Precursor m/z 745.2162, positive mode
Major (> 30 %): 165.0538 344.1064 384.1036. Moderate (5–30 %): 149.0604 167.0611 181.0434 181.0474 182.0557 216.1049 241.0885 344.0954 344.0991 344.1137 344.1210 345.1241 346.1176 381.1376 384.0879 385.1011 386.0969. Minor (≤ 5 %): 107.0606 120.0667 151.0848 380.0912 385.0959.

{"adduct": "[2M+Na]+", "neutral_mass": "361.1126", "formula": "C19H17F2NO4", "fragments": "344.1064 C17H17F2NNaO3+; 165.0538 C9H9O3+", "smiles": "COc1ccc(CNC(=O)C2CC2c2ccc(F)c(F)c2)cc1C(=O)O", "instrument": "Bruker timsTOF Pro 2", "collision_energy": "60 eV", "ccs": "256.1"}
